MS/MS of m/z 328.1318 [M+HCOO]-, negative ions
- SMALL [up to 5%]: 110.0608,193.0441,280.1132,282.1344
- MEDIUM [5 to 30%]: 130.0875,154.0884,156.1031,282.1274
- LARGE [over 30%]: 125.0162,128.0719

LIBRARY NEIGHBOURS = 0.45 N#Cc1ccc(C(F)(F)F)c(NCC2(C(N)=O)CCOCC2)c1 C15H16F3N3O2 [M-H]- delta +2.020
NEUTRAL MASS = 283.1339
FORMULA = C15H22ClNO2
FRAGMENTS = 282.1274 C15H21ClNO2-, 156.1031 C8H14NO2-, 154.0884 C8H12NO2-, 130.0875 C6H12NO2-, 128.0719 C6H10NO2-, 125.0162 C7H6Cl-
NEUTRAL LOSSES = CH2O2 (formic acid from the adduct) to 282.1274
RDBE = 5
GROUPS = amide, alcohol, benzene ring, aryl chloride
SMILES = CC(CC(=O)NC(C)(C)CO)Cc1ccc(Cl)cc1
NAME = 4-(4-chlorophenyl)-N-(1-hydroxy-2-methylpropan-2-yl)-3-methylbutanamide
INSTRUMENT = Bruker timsTOF Pro 2
COLLISION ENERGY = 40 eV
CCS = 179.5
